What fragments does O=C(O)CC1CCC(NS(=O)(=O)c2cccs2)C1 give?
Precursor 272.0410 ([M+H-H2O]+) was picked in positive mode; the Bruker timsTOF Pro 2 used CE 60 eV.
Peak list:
                     Mass    Relative intensity [%]                assignment
                  70.9971                         6
                  73.0110                         7
                  79.0552                        21                     C6H7+
                  80.9800                         4                     C4HS+
                  81.0705                        12                     C6H9+
                  82.9958                       100                    C4H3S+
                  91.0538                         5                     C7H7+
                  91.0568                         7
                  97.0114                        10
                  98.9903                        95
                 108.0435                         7                   C6H6NO+
                 146.9576                        39                 C4H3O2S2+
Collision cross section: 157.1
